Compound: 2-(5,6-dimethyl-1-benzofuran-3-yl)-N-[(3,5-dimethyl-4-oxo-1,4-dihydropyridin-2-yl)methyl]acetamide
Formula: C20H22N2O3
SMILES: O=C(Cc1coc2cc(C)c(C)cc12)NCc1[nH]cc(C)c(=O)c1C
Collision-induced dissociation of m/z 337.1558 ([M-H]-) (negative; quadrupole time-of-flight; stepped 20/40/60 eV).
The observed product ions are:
<pre>
151.0879: 1000 <C8H11N2O->
122.0614: 385 <C7H8NO->
337.1570: 166 <C20H21N2O3->
121.0536: 50 <C7H7NO->
135.0694: 46 <C8H9NO->
</pre>
Collision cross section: 188.0
